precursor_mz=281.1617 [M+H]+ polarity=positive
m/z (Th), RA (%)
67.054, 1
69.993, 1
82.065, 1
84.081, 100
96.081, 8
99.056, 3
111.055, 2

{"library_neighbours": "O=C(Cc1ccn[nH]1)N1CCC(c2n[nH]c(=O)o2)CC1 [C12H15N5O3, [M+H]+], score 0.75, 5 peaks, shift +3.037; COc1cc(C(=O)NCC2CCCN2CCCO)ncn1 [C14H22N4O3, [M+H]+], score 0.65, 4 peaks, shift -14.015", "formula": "C13H20N4O3", "fragments": "99.056 C4H7N2O+, 96.081 C6H10N+, 84.081 C5H10N+", "groups": "amide, tertiary amine, piperidine", "smiles": "Cc1cc(NC(=O)CCN2CCCCC2C(N)=O)no1", "instrument": "Bruker timsTOF Pro 2", "collision_energy": "60 eV", "ccs": "164.0"}
